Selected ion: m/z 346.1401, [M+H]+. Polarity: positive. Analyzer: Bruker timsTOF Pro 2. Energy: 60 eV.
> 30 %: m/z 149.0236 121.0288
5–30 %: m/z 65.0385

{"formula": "C17H19N3O5", "fragments": "149.0236 C8H5O3+, 121.0288 C7H5O2+, 65.0385 C5H5+", "rdbe": "10", "groups": "amide, benzene ring, morpholine", "smiles": "CC(C)c1nnc(C2COCCN2C(=O)c2ccc3c(c2)OCO3)o1"}
